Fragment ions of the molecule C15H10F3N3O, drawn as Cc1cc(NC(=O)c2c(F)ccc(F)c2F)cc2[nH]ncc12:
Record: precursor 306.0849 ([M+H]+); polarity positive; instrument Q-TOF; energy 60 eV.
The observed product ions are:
77.039	9	C6H5+
81.014	29
94.066	2
104.050	9
119.061	5
120.067	3
131.011	100	C6H2F3+
134.048	4
138.016	2
146.072	3	C8H8N3+
159.006	76	C7H2F3O+
159.018	10
Collision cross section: 171.8
